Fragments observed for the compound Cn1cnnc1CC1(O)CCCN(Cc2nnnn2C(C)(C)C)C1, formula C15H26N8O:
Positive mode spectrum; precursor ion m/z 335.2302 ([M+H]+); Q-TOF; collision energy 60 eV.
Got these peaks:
| m/z | rel. int. | ion |
|---|---|---|
| 84.082 | 6 | C5H10N+ |
| 94.066 | 9 | C6H8N+ |
| 96.056 | 3 | C4H6N3+ |
| 96.081 | 3 | C6H10N+ |
| 97.064 | 3 | C6H9O+ |
| 98.072 | 35 | C4H8N3+ |
| 108.082 | 12 | C7H10N+ |
| 110.072 | 11 | C5H8N3+ |
| 112.076 | 100 | C6H10NO+ |
| 124.051 | 20 | C5H6N3O+ |
| 134.072 | 3 | C7H8N3+ |
| 135.092 | 6 | C8H11N2+ |
| 138.103 | 4 | C7H12N3+ |
| 147.080 | 2 |  |
| 148.087 | 20 | C8H10N3+ |
| 150.103 | 4 | C8H12N3+ |
| 162.103 | 16 | C9H12N3+ |
| 166.098 | 30 | C8H12N3O+ |
| 178.098 | 14 | C9H12N3O+ |
| 191.130 | 13 | C10H15N4+ |
